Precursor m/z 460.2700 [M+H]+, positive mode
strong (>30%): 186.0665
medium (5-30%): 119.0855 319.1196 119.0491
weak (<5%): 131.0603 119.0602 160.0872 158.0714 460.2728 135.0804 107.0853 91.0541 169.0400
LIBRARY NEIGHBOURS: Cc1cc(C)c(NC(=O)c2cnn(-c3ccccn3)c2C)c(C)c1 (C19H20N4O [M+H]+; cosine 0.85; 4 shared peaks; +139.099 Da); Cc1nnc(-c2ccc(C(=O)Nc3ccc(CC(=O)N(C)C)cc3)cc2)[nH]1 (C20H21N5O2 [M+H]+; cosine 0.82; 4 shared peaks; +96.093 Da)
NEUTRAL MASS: 459.2634
CANDIDATE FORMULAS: C22H33F4N5O (+1.3 ppm), C27H33N5O2 (-1.5 ppm), C19H35ClFN9O (-2.2 ppm), C18H41N3O8S (+2.8 ppm); 45 CHNOPSFCl formulas within 5 ppm
FORMULA: C27H33N5O2
FRAGMENTS: 319.1196 C18H15N4O2+, 186.0665 C10H8N3O+, 119.0491 C8H7O+
CLASS: Organoheterocyclic compounds > Azoles > Pyrazoles
SMILES: Nc1c(C(=O)NCc2ccc(C(=O)NCCCC3CCCCC3)cc2)cnn1-c1ccccc1
INSTRUMENT: Orbitrap ID-X
COLLISION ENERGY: merged NCE 20/30/60
